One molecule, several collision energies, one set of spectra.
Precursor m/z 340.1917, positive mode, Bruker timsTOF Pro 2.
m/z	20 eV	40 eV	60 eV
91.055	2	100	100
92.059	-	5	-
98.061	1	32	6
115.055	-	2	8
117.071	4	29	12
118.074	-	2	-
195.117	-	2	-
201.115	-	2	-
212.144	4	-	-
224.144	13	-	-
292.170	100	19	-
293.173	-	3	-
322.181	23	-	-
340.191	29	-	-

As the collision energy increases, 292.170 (C20H22NO+) gives way to 91.055 (C7H7+) as the dominant ion.
Adduct	[M+H]+
Formula	C21H25NO3
Smiles	O=C(NCC(Cc1ccccc1)c1ccccc1)C1(O)CCOCC1
